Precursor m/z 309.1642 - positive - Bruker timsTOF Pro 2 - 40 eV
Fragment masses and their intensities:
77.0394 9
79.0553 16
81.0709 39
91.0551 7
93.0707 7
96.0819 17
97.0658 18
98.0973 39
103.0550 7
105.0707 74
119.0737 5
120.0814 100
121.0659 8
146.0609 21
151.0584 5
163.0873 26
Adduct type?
[M+H]+
Precursor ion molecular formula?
C16H25N2O2S+
Composition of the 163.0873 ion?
C9H11N2O+
Precursor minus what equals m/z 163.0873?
C7H14OS
Predicted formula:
C16H24N2O2S
Moieties:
alcohol; urea; thioether; benzene ring
Proposed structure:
CSCc1cccc(CNC(=O)NC2CCC(O)CC2)c1
